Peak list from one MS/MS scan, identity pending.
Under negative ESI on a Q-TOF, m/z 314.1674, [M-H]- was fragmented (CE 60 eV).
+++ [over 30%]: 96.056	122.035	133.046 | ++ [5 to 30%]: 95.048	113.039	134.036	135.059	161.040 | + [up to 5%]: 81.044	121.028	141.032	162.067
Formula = C18H22FN3O
Smiles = Cc1cc(NC(=O)C2CC2c2ccc(F)cc2)n(C(C)(C)C)n1
